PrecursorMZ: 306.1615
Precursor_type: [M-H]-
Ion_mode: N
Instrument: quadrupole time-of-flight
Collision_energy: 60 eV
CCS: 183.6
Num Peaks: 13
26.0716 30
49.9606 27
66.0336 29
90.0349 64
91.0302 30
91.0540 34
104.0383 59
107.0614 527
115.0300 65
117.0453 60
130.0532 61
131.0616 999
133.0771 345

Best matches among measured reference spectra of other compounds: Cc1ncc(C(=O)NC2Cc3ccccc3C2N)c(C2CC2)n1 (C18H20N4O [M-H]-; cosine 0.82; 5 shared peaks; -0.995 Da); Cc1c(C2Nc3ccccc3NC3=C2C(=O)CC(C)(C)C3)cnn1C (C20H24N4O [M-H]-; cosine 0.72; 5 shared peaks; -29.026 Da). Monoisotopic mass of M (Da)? 307.1685. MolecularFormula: C19H21N3O. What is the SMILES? Cc1ncc(C(=O)NCC2CC2c2ccccc2)c(C2CC2)n1.
